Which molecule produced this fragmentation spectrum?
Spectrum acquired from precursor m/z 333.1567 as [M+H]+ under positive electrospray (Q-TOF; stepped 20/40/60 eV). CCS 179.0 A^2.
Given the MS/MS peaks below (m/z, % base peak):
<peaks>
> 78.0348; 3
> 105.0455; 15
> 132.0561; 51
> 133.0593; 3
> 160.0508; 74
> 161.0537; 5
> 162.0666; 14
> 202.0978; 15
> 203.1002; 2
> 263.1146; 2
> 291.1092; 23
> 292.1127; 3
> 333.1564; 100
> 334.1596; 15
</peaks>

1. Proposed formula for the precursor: C16H21N4O4+
2. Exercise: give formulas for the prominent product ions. 291.1092 C13H15N4O4+; 160.0508 C8H6N3O+; 132.0561 C7H6N3+
3. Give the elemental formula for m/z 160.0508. C8H6N3O+
4. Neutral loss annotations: C3H6 (propene) to 291.1092
5. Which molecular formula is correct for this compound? C16H20N4O4
6. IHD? 9
7. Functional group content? carboxylic acid; amide; pyridine; morpholine; pyrazole
8. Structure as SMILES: Cc1nc2c(cnn2C(C)C)cc1C(=O)N1CCOC(C(=O)O)C1
9. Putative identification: 4-[6-methyl-1-(propan-2-yl)-1H-pyrazolo[3,4-b]pyridine-5-carbonyl]morpholine-2-carboxylic acid
